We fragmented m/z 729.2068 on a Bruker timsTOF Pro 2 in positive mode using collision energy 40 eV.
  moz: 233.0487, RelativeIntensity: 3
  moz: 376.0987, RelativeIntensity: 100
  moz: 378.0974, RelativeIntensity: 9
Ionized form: [2M+Na]+. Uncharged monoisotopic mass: 353.1086. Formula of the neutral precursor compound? C20H19NO3S.
